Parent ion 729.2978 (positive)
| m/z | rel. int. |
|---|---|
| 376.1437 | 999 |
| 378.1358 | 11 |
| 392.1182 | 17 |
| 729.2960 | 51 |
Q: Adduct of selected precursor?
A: [2M+Na]+
Q: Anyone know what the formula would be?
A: C20H20FN3O2
Q: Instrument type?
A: Bruker timsTOF Pro 2
Q: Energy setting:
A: 20 eV
Q: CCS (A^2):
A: 263.6
